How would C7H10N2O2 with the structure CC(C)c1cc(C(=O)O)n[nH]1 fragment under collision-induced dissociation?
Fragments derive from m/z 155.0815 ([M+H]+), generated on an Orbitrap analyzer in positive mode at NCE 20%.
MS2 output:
strong (>30%): 155.081 [C7H11N2O2+]
medium (5-30%): 137.071 [C7H9N2O+] 109.076 [C6H9N2+]
